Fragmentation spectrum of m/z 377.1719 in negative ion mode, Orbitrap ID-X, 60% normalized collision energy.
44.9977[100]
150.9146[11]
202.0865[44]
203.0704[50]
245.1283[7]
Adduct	[M+HCOO]-
Neutral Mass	332.1736
Candidate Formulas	C18H24N2O4 (+0.3 ppm), C15H28ClF3O2 (+2.1 ppm), C12H25N6O3P (+3.4 ppm), C21H23F3 (-4.5 ppm), C11H21FN8O3 (+4.9 ppm); 19 CHNOPSFCl formulas within 5 ppm
Formula	C18H24N2O4
